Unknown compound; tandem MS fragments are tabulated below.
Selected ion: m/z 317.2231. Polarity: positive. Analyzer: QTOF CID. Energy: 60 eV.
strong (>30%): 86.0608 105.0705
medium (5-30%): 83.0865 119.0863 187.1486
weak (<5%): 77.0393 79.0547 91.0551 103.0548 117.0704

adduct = [M+H]+
formula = C19H28N2O2
smiles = O=C(NCCc1ccc(C2CCCCC2)cc1)C1COCCN1
